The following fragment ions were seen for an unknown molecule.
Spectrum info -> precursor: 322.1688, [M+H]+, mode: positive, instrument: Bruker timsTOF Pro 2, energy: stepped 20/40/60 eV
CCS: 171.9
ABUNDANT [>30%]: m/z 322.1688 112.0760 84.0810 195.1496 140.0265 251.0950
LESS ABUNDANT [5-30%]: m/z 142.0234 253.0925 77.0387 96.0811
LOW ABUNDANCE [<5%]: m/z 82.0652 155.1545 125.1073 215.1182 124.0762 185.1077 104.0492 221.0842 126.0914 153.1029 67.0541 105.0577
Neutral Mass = 321.1608
Precursor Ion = C17H25ClN3O+
Fragments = 251.0950 C13H16ClN2O+; 195.1496 C11H19N2O+; 140.0265 C7H7ClN+; 112.0760 C6H10NO+; 84.0810 C5H10N+
Neutral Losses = C4H9N (pyrrolidine) to 251.0950
Diagnostic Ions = 77.0387 = phenyl
Formula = C17H24ClN3O
Rdbe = 7
Groups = amide, tertiary amine, aniline nitrogen, benzene ring, pyrrolidine, aryl chloride
Name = 2-[(2-chlorophenyl)amino]-1-{2-[(pyrrolidin-1-yl)methyl]pyrrolidin-1-yl}ethan-1-one
Smiles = O=C(CNc1ccccc1Cl)N1CCCC1CN1CCCC1
